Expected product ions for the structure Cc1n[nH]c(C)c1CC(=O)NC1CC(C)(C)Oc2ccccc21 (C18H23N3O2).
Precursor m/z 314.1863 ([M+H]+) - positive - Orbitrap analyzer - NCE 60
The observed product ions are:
strong (>30%): 109.0757 [C6H9N2+]
medium (5-30%): 68.0492 [C4H6N+] 91.0539 [C7H7+] 95.0489 [C6H7O+] 105.0696 [C8H9+] 107.0488 [C7H7O+] 119.0488 [C8H7O+] 122.0597 [C7H8NO+] 133.0645 [C9H9O+] 146.0723 161.0959 [C11H13O+]
weak (<5%): 43.0178 [C2H3O+] 69.0568 [C4H7N+] 132.0568 [C9H8O+] 133.1011 [C10H13+] 137.0710 [C7H9N2O+] 154.0972 [C7H12N3O+]
